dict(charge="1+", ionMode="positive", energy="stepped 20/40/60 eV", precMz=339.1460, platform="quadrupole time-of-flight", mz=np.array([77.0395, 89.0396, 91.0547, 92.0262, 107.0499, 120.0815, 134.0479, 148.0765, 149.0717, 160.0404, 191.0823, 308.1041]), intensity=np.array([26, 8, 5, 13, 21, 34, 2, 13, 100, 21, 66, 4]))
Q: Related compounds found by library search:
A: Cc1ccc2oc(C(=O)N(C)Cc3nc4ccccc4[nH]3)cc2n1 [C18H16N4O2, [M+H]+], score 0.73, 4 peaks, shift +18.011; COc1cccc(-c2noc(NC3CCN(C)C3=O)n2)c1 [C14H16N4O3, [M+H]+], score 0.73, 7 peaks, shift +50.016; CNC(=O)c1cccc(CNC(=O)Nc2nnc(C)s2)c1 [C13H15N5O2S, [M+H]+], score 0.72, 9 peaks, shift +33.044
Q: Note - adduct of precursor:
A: [M+H]+
Q: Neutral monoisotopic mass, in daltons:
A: 338.1379
Q: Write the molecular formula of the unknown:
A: C18H18N4O3
Q: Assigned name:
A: 4-({[3-(3-methoxyphenyl)-1,2,4-oxadiazol-5-yl]amino}methyl)-N-methylbenzamide
Q: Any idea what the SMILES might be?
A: COc1cccc(-c2noc(NCc3ccc(C(=O)NC)cc3)n2)c1
